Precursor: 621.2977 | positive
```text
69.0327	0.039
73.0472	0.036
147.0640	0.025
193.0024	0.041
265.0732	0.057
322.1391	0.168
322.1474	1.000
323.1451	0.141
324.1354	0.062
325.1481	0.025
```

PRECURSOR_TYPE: [2M+Na]+. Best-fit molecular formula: C15H25NO3S. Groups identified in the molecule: sulfonamide; benzene ring. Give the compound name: N-[2-(4-tert-butylphenoxy)ethyl]propane-2-sulfonamide. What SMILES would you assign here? CC(C)S(=O)(=O)NCCOc1ccc(C(C)(C)C)cc1. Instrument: Bruker timsTOF Pro 2. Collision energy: 60 eV. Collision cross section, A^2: 244.7.
